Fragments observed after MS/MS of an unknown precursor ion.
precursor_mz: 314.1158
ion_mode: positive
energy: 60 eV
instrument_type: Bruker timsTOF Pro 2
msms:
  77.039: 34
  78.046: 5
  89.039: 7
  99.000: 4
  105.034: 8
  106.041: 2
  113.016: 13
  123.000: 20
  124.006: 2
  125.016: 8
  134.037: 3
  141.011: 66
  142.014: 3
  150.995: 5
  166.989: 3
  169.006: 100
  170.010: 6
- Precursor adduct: [M+H]+
- Chemical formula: C15H20ClNO4
- Please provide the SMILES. N1(Cc2cc(C(=O)O)ccc2Cl)CCOC(COCC)C1
- Which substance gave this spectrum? 4-chloro-3-{[2-(ethoxymethyl)morpholin-4-yl]methyl}benzoic acid
